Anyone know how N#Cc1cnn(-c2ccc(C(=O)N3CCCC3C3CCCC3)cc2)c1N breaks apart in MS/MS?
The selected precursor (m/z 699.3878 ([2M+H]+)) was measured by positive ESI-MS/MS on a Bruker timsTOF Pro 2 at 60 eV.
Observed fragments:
[95.0879, 8%]|[146.0716, 4%]|[211.0607, 100%] "C11H7N4O+"|[212.0574, 3%]|[214.0636, 7%]|[350.1966, 34%] "C20H24N5O+"
CCS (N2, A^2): 279.6
